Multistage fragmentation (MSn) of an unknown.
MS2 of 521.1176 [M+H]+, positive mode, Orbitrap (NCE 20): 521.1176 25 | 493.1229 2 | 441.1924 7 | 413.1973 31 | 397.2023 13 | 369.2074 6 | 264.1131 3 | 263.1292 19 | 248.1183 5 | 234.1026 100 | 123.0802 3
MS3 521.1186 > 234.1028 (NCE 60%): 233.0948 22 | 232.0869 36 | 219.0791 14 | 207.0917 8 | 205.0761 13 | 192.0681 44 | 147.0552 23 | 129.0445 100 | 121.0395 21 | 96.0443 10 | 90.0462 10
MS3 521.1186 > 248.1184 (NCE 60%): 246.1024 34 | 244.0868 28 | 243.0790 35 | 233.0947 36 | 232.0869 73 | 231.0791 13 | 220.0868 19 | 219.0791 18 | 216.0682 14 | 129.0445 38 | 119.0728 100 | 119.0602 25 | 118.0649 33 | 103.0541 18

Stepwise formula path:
C26H26BrN4O3+ -(C11H14BrNO3)-> C15H12N3+
C26H26BrN4O3+ -(C10H12BrNO3)-> C16H14N3+
Q: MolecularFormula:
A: C26H25BrN4O3
Q: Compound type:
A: Organic acids and derivatives > Carboxylic acids and derivatives > Amino acids, peptides, and analogues
Q: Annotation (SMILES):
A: O=C(O)C(Cc1ccc(Nc2nccc3ccncc23)cc1)NC1=C(Br)C(=O)C12CCCCC2
Q: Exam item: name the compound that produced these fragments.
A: Zaurategrast
